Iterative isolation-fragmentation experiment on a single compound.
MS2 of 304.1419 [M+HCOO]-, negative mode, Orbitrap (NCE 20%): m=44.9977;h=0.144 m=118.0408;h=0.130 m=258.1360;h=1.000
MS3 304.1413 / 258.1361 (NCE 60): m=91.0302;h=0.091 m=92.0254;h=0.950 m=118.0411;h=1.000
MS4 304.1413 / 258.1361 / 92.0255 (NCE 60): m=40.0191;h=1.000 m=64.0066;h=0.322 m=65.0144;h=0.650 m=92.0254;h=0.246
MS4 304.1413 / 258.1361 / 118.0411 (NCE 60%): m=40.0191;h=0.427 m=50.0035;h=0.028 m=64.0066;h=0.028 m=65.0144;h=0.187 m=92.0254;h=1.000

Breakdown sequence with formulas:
C14H18N5O3-, minus CH2O2 gives C13H16N5O-, minus C7H12N2O gives C6H4N3-
FORMULA	C13H17N5O
SMILES	CC1NCCCC1NC(=O)c1cnc2nccn2c1
